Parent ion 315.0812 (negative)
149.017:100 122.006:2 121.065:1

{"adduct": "[M-H]-", "neutral_mass": "316.0882", "formula": "C16H16N2O3S", "precursor_ion": "C16H15N2O3S-", "rdbe": "10", "groups": "carboxylic acid; amide; benzene ring; thiazole", "smiles": "CC1=CCC(C(=O)O)C(C(=O)Nc2nc3ccccc3s2)C1", "instrument": "Orbitrap ID-X", "collision_energy": "NCE 60"}
